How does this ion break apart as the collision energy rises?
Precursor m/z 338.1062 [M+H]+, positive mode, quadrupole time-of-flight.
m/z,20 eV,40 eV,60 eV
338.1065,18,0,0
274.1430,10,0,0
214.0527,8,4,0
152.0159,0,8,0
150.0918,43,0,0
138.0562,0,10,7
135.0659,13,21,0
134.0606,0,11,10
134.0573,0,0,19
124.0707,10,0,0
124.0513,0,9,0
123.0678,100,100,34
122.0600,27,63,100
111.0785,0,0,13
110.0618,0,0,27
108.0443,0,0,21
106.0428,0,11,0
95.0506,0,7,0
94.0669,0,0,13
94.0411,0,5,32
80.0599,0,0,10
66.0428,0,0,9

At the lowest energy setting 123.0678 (C7H9NO+) is the base peak; at the highest, 122.0600 (C7H8NO+) is.
{"fragments": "123.0678 C7H9NO+; 122.0600 C7H8NO+; 111.0785 C7H11O+; 108.0443 C6H6NO+; 106.0428 C7H6O+; 94.0411 C6H6O+; 80.0599 C6H8+", "formula": "C16H19NO5S", "smiles": "COc1ccc(OCCS(=O)(=O)N(C)c2ccc(O)cc2)cc1"}
